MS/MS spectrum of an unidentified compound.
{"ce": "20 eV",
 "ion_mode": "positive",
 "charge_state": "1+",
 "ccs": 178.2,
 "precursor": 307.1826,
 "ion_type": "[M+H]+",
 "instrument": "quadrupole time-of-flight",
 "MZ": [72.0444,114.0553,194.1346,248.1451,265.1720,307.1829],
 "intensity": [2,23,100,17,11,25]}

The [M+H]+ assignment implies a neutral mass of 307.1826 - 1.0073 = 306.1753 Da.
20 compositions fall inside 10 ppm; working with C17H23FN2O2 (+3.2 ppm; RDBE 7).
Key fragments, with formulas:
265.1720 C15H22FN2O+, loss of ketene (C2H2O)
248.1451 C15H19FNO+, loss of C2H5NO
194.1346 C12H17FN+, loss of C5H7NO2
114.0553 C5H8NO2+, loss of C12H16FN
The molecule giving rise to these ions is CC(=O)NCCC(=O)N1CCC(Cc2ccc(F)cc2)CC1 (C17H23FN2O2).
